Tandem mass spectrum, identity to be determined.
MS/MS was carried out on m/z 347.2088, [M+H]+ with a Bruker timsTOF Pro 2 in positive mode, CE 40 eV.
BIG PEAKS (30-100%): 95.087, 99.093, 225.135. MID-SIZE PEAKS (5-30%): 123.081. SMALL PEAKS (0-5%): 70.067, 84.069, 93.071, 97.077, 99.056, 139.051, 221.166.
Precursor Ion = C18H27N4O3+
Formula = C18H26N4O3
Rdbe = 8
Smiles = Cc1cc(NC(=O)CN2CCN(C(=O)C3CC4CCC3C4)CC2)no1
